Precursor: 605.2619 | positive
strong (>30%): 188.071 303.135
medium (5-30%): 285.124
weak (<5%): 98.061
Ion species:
[2M+H]+
What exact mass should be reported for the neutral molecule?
302.1267
Which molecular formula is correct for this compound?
C16H18N2O4
Write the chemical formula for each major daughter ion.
303.135 C16H19N2O4+; 285.124 C16H17N2O3+; 188.071 C11H10NO2+
What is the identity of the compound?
1-[3-(2-oxopyrrolidin-1-yl)benzoyl]pyrrolidine-3-carboxylic acid
SMILES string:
O=C(O)C1CCN(C(=O)c2cccc(N3CCCC3=O)c2)C1
Instrument:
Bruker timsTOF Pro 2
Which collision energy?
40 eV
Collision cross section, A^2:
225.8
